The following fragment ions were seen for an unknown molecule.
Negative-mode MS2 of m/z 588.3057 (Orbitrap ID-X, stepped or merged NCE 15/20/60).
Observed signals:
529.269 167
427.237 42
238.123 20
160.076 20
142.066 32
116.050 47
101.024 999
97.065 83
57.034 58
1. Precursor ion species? [M-H]-
2. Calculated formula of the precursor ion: C34H42N3O6-
3. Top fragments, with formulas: 529.269 C32H37N2O5-; 427.237 C28H31N2O2-; 142.066 C10H8N-; 116.050 C8H6N-; 97.065 C6H9O-
4. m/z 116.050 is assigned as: C8H6N-
5. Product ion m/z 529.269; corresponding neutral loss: C2H5NO
6. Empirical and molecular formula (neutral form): C34H43N3O6
7. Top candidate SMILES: CC(=O)NC1CC(=O)C23C(=O)NC(Cc4c[nH]c5ccccc45)C2C(C)=C(C)C(O)C3C=CCC(C)C=C(C)C(O)C1O
